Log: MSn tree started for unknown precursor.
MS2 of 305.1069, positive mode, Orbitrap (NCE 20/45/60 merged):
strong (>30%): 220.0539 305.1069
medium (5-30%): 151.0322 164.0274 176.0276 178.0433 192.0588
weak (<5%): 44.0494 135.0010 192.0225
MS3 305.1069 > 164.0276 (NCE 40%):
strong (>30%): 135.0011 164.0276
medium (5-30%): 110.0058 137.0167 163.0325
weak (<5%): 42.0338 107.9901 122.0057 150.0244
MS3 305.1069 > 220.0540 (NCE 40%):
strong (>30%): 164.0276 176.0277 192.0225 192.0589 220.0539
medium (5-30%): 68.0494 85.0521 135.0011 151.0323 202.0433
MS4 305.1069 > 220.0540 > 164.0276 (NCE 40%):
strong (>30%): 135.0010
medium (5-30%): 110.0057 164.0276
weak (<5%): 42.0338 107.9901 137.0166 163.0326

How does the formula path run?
C14H17N4O2S+ -(C7H11NO2)-> C7H6N3S+
C14H17N4O2S+ -(C4H7NO)-> C10H10N3OS+ -(C3H4O)-> C7H6N3S+
Which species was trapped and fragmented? [M+H]+. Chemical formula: C14H16N4O2S. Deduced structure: O=C(NC1CC1)C1CN(c2ncnc3sccc23)CCO1. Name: N-cyclopropyl-4-{thieno[2,3-d]pyrimidin-4-yl}morpholine-2-carboxamide.
